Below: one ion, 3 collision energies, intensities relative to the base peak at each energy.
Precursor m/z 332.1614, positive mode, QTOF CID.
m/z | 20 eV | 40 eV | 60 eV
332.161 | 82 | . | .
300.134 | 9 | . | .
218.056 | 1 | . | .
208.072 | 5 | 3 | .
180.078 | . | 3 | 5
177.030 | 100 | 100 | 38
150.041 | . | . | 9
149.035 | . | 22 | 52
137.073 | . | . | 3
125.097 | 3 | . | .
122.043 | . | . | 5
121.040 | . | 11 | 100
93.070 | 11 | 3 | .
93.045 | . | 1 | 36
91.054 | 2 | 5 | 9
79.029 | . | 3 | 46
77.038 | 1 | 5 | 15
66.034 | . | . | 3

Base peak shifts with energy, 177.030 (C8H5N2O3+) first, then 121.040 (C6H5N2O+) at the top of the ramp.
1. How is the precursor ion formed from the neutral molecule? [M+H]+
2. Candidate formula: C17H21N3O4
3. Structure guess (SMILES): COC1CC(N(C)C(=O)c2cnc3c(c2)NC(=O)CO3)C12CCC2
